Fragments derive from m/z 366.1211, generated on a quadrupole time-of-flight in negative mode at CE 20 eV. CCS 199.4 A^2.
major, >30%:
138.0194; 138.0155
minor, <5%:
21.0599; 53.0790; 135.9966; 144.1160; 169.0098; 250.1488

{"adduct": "[M-H]-", "formula": "C18H17N5O4", "precursor_ion": "C18H16N5O4-", "smiles": "CCn1cnnc1-c1cccc(NC(=O)COc2ccccc2[N+](=O)[O-])c1"}
